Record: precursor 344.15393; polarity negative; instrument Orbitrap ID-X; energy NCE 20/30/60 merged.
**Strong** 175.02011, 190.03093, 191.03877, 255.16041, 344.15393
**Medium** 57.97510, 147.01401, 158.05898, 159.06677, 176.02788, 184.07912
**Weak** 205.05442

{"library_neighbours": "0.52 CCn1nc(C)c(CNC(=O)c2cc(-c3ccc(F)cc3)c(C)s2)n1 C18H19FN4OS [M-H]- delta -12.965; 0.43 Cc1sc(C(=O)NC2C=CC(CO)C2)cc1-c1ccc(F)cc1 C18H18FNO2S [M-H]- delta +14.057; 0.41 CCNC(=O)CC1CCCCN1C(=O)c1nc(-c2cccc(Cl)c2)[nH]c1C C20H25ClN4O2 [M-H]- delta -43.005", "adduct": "[M-H]-", "formula": "C17H23N5OS", "fragments": "191.03877 C8H7N4S-, 158.05898 C8H6N4-, 57.97510 CNS-", "rdbe": "9", "smiles": "CC1CCCCC1NC(=O)CSc1nnc(-c2ccccc2)n1N"}
